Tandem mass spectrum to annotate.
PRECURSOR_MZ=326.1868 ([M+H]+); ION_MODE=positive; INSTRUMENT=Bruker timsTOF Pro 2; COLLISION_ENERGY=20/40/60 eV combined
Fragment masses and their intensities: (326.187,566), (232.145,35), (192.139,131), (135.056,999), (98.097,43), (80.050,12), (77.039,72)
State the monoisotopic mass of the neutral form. 325.1790. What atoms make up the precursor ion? C19H24N3O2+. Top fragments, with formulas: 232.145 C13H18N3O+, 192.139 C12H18NO+, 135.056 C7H7N2O+, 98.097 C6H12N+, 77.039 C6H5+. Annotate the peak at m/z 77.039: C6H5+. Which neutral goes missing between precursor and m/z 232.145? C6H6O. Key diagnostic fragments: 77.039 = phenyl. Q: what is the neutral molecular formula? C19H23N3O2. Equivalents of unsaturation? 10. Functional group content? amide, benzene ring, piperidine, pyrazole. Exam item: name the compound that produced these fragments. 1-{1H,4H,5H,6H-cyclopenta[c]pyrazole-3-carbonyl}-3-(phenoxymethyl)piperidine. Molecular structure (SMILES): O=C(c1n[nH]c2c1CCC2)N1CCCC(COc2ccccc2)C1.
